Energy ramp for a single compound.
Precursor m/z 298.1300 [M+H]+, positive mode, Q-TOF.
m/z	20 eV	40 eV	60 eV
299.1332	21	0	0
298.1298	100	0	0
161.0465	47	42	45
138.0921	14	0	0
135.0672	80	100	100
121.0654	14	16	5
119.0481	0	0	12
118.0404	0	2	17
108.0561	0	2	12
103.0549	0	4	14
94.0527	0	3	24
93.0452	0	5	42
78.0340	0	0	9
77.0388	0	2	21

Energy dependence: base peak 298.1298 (C15H16N5O2+) at low CE -> 135.0672 (C6H7N4+) at high CE.
1. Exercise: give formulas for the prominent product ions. 161.0465 C7H5N4O+, 138.0921 C8H12NO+, 135.0672 C6H7N4+, 121.0654 C8H9O+, 119.0481 C8H7O+, 118.0404 C6H4N3+, 103.0549 C8H7+, 77.0388 C6H5+
2. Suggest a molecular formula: C15H15N5O2
3. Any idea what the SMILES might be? O=C(NCCc1cccc(O)c1)Nc1nc2ccccn2n1
4. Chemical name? 1-[2-(3-hydroxyphenyl)ethyl]-3-{[1,2,4]triazolo[1,5-a]pyridin-2-yl}urea
